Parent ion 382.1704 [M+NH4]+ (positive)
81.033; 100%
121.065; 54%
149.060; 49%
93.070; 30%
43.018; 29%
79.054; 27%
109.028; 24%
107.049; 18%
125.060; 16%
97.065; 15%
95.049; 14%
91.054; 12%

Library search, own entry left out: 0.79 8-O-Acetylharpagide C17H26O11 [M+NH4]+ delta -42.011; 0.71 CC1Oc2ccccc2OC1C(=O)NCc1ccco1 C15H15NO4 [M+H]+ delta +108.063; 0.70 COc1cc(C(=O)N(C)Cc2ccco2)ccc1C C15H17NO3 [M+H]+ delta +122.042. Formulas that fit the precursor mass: C15H24O10 (-1.0 ppm), C11H21ClN8O4 (-2.3 ppm), C13H24ClF3N2O4 (-3.0 ppm), C15H28Cl2F2O3 (-4.9 ppm); 48 CHNOPSFCl formulas within 5 ppm. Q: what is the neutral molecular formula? C15H24O10. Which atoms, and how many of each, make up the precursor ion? C15H28NO10+. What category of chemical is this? Terpene glycosides. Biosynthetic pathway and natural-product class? Terpenoids / Monoterpenoids / Iridoids monoterpenoids. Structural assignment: CC1(O)CC(O)C2(O)C=COC(OC3OC(CO)C(O)C(O)C3O)C12. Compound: Harpagide. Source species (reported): Scrophularia ningpoensis, Harpagophytum procumbens, Ajuga reptans, among others. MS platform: Orbitrap ID-X. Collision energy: NCE 60%.
